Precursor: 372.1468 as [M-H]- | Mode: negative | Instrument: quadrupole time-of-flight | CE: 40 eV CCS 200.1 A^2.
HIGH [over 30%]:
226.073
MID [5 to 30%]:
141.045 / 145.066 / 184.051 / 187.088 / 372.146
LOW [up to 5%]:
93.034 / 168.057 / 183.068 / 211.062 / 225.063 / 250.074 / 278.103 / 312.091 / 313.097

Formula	C21H19N5O2
Groups	benzene ring; pyrazole; pyrimidine
Smiles	O=c1[nH]c(NC2CCCOc3ccccc32)nc2c1cnn2-c1ccccc1
